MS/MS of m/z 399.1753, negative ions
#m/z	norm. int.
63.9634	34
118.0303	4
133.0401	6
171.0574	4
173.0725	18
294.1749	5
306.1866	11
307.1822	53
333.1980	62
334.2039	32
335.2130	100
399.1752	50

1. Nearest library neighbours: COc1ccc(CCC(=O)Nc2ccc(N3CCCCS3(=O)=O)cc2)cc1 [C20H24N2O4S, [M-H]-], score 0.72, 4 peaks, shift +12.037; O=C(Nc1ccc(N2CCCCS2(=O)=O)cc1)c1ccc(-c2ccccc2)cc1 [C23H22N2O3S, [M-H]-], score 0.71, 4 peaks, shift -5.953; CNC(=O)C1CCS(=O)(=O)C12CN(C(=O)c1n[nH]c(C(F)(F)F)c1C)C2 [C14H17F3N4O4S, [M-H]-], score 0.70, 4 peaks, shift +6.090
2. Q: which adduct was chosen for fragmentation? [M-H]-
3. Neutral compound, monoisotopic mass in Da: 400.1821
4. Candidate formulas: C15H28N8OS2 (-0.4 ppm), C14H27ClF6N4 (-0.7 ppm), C16H34Cl2N4OS (-1.2 ppm), C22H28N2O3S (+1.3 ppm); 104 CHNOPSFCl formulas within 10 ppm
5. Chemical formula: C22H28N2O3S
6. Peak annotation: 335.2130 C22H27N2O-, 333.1980 C22H25N2O-, 307.1822 C20H23N2O-
7. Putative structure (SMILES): CC(C)c1ccc(C(=O)Nc2ccc(N3CCCS3(=O)=O)cc2)c(C(C)C)c1
8. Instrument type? Bruker timsTOF Pro 2
9. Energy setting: 20/40/60 eV combined
10. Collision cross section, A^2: 214.7
